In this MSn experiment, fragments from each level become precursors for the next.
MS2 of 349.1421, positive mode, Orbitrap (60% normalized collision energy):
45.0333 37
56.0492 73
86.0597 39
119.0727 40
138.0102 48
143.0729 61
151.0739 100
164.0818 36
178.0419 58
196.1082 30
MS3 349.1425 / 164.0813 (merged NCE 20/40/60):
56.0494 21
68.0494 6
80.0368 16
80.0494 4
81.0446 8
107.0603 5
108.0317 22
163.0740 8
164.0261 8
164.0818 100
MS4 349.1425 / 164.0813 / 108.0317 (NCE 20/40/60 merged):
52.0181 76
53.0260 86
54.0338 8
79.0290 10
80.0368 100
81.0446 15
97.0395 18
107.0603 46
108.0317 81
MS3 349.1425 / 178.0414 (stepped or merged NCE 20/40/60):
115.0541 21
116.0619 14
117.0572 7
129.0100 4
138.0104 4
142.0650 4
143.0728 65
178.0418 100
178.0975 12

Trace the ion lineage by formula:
C17H22ClN4O2+, minus C9H12ClNO gives C8H10N3O+, minus C3H6N gives C5H4N2O+
C17H22ClN4O2+, minus C7H13N3O2 gives C10H9ClN+
{"adduct": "[M+H]+", "formula": "C17H21ClN4O2", "smiles": "COCc1nc(OC)cc(N2CCN(c3cccc(Cl)c3)CC2)n1"}
